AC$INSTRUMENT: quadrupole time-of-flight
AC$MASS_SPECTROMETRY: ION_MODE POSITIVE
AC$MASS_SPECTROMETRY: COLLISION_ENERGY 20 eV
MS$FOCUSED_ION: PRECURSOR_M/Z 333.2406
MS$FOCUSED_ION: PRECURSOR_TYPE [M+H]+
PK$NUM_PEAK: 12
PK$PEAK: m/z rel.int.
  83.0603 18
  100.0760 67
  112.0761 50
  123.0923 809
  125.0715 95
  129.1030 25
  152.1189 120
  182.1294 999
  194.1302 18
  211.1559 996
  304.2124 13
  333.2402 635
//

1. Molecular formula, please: C17H28N6O
2. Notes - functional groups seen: secondary amine; tertiary amine; morpholine; imidazole; pyrazole
3. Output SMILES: CC(NCC1OCCN(C)C1c1cncn1C)c1cc(C)n(C)n1
